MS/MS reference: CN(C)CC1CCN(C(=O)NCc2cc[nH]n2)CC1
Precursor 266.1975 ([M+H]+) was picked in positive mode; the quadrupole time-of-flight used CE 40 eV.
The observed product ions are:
m/z;Rel. Int.
169.134;0.06
124.077;0.06
98.098;1.00
96.082;0.04
81.071;0.04
81.046;0.16
79.056;0.02
CCS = 157.1
